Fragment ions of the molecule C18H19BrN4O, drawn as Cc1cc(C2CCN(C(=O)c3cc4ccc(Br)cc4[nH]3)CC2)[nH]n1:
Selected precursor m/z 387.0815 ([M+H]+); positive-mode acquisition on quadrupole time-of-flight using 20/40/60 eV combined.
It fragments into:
95.061|52 = C5H7N2+;
109.077|72 = C6H9N2+;
121.077|21 = C7H9N2+;
149.108|158 = C9H13N2+;
164.119|164 = C9H14N3+;
166.135|1000 = C9H16N3+;
166.950|198;
192.114|490 = C10H14N3O+;
193.961|152 = C8H5BrN+;
221.956|363 = C9H5BrNO+;
387.083|281 = C18H20BrN4O+
Collision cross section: 188.9
